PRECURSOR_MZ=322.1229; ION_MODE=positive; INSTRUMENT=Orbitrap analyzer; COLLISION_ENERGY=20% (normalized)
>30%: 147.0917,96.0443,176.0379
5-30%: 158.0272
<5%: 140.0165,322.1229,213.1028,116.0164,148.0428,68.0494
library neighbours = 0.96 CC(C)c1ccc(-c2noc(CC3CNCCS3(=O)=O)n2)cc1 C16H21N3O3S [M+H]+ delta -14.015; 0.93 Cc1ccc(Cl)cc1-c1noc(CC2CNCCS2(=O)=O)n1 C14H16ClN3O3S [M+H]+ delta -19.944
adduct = [M+H]+
neutral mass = 321.1147
formula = C15H19N3O3S
smiles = Cc1cc(C)cc(-c2noc(CC3CNCCS3(=O)=O)n2)c1
